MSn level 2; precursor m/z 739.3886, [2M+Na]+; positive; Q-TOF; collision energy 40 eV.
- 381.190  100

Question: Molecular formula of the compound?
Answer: C19H26N4O3
